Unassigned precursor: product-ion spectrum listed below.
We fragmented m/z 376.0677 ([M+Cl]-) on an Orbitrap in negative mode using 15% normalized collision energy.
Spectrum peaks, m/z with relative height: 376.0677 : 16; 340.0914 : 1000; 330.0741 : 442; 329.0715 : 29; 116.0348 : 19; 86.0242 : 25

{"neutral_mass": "341.0987", "precursor_ion": "C15H14ClF3N3O3-", "fragments": "340.0914 C15H13F3N3O3-", "neutral_losses": "ClH (hydrogen chloride) to 340.0914", "formula": "C15H14F3N3O3", "rdbe": "9", "groups": "amide; pyridine; trifluoromethyl", "smiles": "O=C(Nc1ccc(C(F)(F)F)nc1)c1coc(C2CCOCC2)n1"}
